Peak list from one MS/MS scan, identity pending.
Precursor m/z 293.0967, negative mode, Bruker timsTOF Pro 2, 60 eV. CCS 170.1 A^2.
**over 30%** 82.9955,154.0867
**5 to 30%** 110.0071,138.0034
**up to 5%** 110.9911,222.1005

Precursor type [M-H]-; M(neutral) = 293.0967 + 1.0073 = 294.1040 Da.
Formula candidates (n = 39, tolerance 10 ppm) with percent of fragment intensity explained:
C14H18N2O3S +0.6 ppm, 100%
C11H19FN2O4S -3.3 ppm, 100%
C9H19ClN6OS +3.5 ppm, 100%
C6H14F4N6O3 -8.1 ppm, 100%
NOTE: C14H18N2O3S and C6H14F4N6O3 tie on coverage -> reporting C14H18N2O3S (+0.6 ppm, RDBE 7)
Key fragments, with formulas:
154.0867 C8H12NO2-, loss of C6H5NOS
138.0034 C6H4NOS-, loss of C8H13NO2
110.0071 C5H4NS-, loss of C9H13NO3
82.9955 C4H3S-, loss of C10H14N2O3
Taken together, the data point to O=C(O)C1C2CCCC2CN1C(=O)CCc1cscn1 (C14H18N2O3S).
